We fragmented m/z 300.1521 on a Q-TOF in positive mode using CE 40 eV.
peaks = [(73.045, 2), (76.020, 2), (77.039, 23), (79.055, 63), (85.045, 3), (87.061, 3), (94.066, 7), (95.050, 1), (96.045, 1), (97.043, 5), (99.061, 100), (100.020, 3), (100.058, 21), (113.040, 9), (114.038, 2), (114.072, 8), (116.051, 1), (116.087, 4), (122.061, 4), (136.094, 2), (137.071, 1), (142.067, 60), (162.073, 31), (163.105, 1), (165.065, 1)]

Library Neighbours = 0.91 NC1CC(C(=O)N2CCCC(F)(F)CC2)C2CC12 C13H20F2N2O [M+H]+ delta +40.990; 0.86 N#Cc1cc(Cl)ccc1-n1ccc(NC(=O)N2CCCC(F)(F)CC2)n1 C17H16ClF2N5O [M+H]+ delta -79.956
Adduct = [M+H]+
Neutral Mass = 299.1445
Formula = C14H19F2N3O2
Fragments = 162.073 C7H10F2NO+; 142.067 C7H9FNO+; 122.061 C7H8NO+; 116.087 C6H11FN+; 114.072 C6H9FN+; 100.058 C5H7FN+; 99.061 C6H8F+; 79.055 C6H7+
Groups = urea
Smiles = C1CC1c1onc(C)c1NC(=O)N1CCCC(F)(F)CC1
